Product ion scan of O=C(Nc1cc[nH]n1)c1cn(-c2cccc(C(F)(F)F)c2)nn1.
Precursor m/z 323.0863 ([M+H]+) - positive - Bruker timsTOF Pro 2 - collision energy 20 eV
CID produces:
m/z,RelativeIntensity,label
69.0444,0.10,C3H5N2+
84.0553,0.09,C3H6N3+
110.0351,0.18,C4H4N3O+
124.0510,0.06,
172.0375,0.08,
174.0529,0.13,
186.0531,0.15,
199.0482,0.05,
202.0480,0.53,
212.0324,0.12,
227.0733,0.23,
228.0673,0.07,
247.0796,0.05,
252.0747,0.09,
255.0679,0.11,
267.0859,0.33,
268.0837,0.09,
277.0696,0.05,
295.0809,1.00,
323.0867,0.21,C13H10F3N6O+
